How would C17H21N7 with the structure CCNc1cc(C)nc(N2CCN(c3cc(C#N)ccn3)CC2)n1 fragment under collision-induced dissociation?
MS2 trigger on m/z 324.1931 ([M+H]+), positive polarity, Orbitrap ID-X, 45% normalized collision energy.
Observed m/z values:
**Strong (30-100%)** 179.1291; 146.0711
**Medium (5-30%)** 324.1934; 109.0757; 172.0869
**Weak (0-5%)** 151.0977; 205.1451
